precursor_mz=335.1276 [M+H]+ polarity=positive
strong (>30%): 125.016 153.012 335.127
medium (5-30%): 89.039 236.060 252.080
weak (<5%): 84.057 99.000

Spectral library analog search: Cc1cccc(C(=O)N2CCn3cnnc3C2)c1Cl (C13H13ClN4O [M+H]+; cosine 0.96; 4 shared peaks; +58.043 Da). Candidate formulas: C16H19ClN4O2 (+2.0 ppm), C11H25ClFN2O4P (-6.4 ppm), C9H16ClFN10O (+6.6 ppm); 74 CHNOPSFCl formulas within 10 ppm. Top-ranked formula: C16H19ClN4O2. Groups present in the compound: amide; methoxy; benzene ring; pyrrolidine; aryl chloride. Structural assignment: c1(Cl)cccc(C(=O)N2CC(OC)CC2c2nncn2C)c1C. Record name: 3-[(2S,4R)-1-(3-chloro-2-methylbenzoyl)-4-methoxypyrrolidin-2-yl]-4-methyl-4H-1,2,4-triazole. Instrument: Bruker timsTOF Pro 2. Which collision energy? 20/40/60 eV combined. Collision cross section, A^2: 178.3.
